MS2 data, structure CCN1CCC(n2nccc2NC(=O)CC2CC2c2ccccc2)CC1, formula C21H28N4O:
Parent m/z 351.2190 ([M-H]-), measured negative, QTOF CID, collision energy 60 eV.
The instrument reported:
- 81.034 9% <C5H5O->
- 82.042 100% <C3H4N3->
- 105.037 2%
- 107.048 3%
- 108.021 26% <C4H2N3O->
- 108.057 2% <C5H6N3->
- 118.041 2% <C6H4N3->
- 129.072 2% <C10H9->
- 157.067 28% <C11H9O->
Collision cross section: 196.0
